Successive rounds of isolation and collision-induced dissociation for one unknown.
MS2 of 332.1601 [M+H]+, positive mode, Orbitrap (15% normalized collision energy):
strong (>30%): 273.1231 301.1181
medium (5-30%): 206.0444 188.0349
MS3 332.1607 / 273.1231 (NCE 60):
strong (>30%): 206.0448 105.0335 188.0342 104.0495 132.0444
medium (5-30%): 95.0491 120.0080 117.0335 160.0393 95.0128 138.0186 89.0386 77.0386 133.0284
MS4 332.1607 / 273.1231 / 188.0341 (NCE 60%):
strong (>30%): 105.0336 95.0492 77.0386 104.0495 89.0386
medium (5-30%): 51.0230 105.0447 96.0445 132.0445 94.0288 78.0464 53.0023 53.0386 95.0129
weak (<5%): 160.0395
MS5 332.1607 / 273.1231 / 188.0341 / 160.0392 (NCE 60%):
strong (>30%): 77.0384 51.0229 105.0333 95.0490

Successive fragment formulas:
C17H22N3O4+, minus C2H5NO gives C15H17N2O3+, minus C5H11N gives C10H6NO3+, minus CO gives C9H6NO2+
{"formula": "C17H21N3O4", "smiles": "CNC(=O)C(CC(C)C)NC(=O)c1ccc(-c2ccco2)[nH]c1=O"}
